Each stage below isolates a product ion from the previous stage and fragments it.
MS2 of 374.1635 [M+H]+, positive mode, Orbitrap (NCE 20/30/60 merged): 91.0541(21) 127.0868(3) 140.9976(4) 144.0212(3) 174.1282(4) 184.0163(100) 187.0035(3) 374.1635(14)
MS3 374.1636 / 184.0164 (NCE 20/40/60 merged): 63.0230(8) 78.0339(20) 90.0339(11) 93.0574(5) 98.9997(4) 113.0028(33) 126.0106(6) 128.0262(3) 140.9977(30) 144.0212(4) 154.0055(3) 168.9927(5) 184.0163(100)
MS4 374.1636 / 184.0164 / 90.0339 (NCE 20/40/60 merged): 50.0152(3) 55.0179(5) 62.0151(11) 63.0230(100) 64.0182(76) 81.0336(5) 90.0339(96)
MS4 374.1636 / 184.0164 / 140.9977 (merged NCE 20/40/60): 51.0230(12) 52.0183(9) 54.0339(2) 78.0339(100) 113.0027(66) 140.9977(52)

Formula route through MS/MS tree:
C20H25ClN3O2+, minus C12H18N2 gives C8H7ClNO2+, minus C2H3ClO2 gives C6H4N+
C20H25ClN3O2+, minus C12H18N2 gives C8H7ClNO2+, minus C2H3O gives C6H4ClNO+
{"formula": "C20H24ClN3O2", "name": "Clebopride", "smiles": "COc1cc(N)c(Cl)cc1C(=O)NC1CCN(Cc2ccccc2)CC1"}
